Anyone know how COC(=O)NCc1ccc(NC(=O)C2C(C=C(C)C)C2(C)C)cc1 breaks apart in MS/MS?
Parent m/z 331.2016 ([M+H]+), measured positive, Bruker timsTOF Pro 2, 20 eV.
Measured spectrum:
| 69.071 | 17 |,
| 83.086 | 7 |,
| 88.040 | 9 |,
| 106.066 | 23 |,
| 123.117 | 11 |,
| 125.133 | 11 |,
| 132.045 | 3 |,
| 147.056 | 3 |,
| 151.113 | 12 |,
| 174.092 | 3 |,
| 176.108 | 6 |,
| 179.082 | 4 |,
| 188.108 | 11 |,
| 200.108 | 3 |,
| 207.077 | 23 |,
| 221.129 | 7 |,
| 244.170 | 100 |,
| 256.170 | 32 |,
| 275.140 | 6 |,
| 331.202 | 26 |
CCS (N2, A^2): 191.0
